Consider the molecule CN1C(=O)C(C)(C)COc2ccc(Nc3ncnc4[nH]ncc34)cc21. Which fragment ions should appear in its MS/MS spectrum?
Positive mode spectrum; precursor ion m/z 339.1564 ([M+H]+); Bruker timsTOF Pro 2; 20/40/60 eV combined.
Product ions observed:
Mass,int
339.1577,100.0
283.0948,33.6
269.1155,29.3
268.0711,21.4
253.0843,20.6
254.0913,20.2
211.0738,9.2
226.0759,7.9
212.0797,7.3
241.0977,6.3
185.0708,5.9
227.0808,4.4
198.0742,4.1
120.0442,3.6
225.0824,3.0
239.0683,2.6
Ion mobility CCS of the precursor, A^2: 183.2
